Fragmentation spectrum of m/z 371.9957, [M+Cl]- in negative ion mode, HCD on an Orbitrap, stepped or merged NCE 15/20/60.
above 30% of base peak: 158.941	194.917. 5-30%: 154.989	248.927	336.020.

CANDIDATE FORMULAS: C9H14F3NO5S2 (-0.7 ppm), C10H7F4N5O2S (+1.9 ppm), C16H13Cl2NO3 (-2.8 ppm); 49 CHNOPSFCl formulas within 5 ppm
FORMULA: C16H13Cl2NO3
SMILES: O(CC(=O)Nc1cc(Cl)ccc1C)C(=O)c1cccc(Cl)c1
